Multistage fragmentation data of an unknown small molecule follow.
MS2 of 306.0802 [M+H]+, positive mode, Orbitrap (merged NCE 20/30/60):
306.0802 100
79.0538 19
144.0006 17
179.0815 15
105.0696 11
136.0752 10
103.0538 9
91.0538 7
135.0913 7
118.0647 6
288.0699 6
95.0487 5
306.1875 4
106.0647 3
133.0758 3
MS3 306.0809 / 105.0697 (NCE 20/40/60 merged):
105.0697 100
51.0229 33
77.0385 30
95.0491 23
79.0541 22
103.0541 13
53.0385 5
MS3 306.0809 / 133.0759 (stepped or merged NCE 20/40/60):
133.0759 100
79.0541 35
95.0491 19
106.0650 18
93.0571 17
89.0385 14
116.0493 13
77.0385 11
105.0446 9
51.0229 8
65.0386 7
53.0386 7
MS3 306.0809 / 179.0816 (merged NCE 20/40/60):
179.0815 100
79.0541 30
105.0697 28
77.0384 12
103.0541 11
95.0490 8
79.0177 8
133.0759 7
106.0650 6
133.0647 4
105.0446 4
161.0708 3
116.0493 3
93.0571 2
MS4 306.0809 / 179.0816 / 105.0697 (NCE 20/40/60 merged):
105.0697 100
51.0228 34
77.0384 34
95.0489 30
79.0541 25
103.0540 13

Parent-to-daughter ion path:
C15H14ClFN3O+, minus C7H5ClFNO gives C8H9N2+
Question: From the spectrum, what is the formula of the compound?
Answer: C15H13ClFN3O
Question: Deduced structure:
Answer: O=C(Nc1ccc(Cl)c(F)c1)c1cc2c(nn1)CCCC2
